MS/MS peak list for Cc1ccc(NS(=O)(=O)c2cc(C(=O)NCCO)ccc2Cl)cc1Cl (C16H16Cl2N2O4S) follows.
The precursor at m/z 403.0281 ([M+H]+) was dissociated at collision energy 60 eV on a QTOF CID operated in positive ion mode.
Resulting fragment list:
  109.9921 [68]
  137.9871 [100]
  141.0338 [12]
  180.0804 [9]
  251.9979 [20]
CCS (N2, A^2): 187.3
